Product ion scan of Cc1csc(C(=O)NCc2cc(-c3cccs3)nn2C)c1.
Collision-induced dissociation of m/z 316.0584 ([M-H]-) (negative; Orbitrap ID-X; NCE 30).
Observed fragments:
INTENSE, over 30%	97.012 [C5H5S-], 163.033 [C8H7N2S-]
MODERATE, 5 to 30%	107.992 [C5H2NS-], 316.058 [C15H14N3OS2-]
